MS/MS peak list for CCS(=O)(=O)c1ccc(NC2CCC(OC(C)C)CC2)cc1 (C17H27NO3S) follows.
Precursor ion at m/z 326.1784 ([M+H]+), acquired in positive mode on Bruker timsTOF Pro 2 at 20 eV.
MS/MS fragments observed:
intense	186.0590 [C8H12NO2S+] 266.1212 [C14H20NO2S+] 326.1792 [C17H28NO3S+]
moderate	81.0704 [C6H9+] 173.1209 [C12H15N+] 284.1324 [C14H22NO3S+]
faint	224.0744 [C11H14NO2S+]
Ion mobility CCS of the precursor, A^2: 183.6
